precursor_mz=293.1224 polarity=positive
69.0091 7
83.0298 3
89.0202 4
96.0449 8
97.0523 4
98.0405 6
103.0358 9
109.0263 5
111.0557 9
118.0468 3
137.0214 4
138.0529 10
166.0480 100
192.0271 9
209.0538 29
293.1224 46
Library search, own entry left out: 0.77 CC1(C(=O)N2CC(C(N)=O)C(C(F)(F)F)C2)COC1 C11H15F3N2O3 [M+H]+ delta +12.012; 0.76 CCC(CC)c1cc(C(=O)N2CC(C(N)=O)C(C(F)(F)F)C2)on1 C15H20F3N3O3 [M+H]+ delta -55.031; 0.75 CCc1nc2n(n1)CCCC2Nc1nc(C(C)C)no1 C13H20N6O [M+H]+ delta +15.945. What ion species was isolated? [M+H]+. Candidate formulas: C11H15F3N4O2 (+1.4 ppm), C9H20N6OS2 (+3.8 ppm), C10H19F3O6 (+6.0 ppm), C14H22F2S2 (+6.9 ppm), C11H21ClN4OS (+9.1 ppm); 28 CHNOPSFCl formulas within 10 ppm. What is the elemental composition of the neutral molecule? C11H15F3N4O2. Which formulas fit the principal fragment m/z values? 166.0480 C6H7F3NO+, 138.0529 C5H7F3N+, 137.0214 C5H4F3O+, 111.0557 C5H7N2O+, 109.0263 C4H4F3+, 103.0358 C5H5F2+, 96.0449 C5H6NO+, 69.0091 C2HN2O+. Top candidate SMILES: CC(C)c1noc(N2CC(C(N)=O)C(C(F)(F)F)C2)n1. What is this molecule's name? rac-(3R,4R)-1-[3-(propan-2-yl)-1,2,4-oxadiazol-5-yl]-4-(trifluoromethyl)pyrrolidine-3-carboxamide. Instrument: Bruker timsTOF Pro 2. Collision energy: stepped 20/40/60 eV. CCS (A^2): 160.6.
